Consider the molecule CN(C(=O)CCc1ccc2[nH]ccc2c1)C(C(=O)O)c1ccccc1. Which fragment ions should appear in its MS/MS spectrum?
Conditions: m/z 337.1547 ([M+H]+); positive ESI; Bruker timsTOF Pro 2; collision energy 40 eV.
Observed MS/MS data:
Dominant (30-100%): 130.0654 [C9H8N+] / 135.0444 [C8H7O2+]. Intermediate (5-30%): 79.0541 [C6H7+] / 107.0496 [C7H7O+] / 120.0808 [C8H10N+] / 166.0856 [C9H12NO2+]. Minor (0-5%): 144.0807 [C10H10N+] / 172.0763 [C11H10NO+].
